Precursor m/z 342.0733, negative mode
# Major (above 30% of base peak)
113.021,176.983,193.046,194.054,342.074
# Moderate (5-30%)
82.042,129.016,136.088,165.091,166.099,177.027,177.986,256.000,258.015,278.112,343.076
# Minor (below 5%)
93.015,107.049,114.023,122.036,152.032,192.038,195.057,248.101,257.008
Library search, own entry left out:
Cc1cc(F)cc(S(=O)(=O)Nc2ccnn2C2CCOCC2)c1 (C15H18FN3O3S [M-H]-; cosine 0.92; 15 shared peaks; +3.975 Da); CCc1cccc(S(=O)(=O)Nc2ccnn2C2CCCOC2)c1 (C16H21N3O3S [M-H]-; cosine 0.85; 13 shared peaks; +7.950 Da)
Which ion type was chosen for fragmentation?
[M-H]-
What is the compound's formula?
C14H15F2N3O3S
Which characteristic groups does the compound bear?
sulfonamide; benzene ring; pyrazole; aryl fluoride
Which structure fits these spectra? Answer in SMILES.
O=S(=O)(Nc1ccnn1C1CCCOC1)c1cc(F)cc(F)c1
Which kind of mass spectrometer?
Bruker timsTOF Pro 2
Energy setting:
40 eV
Collision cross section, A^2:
171.8
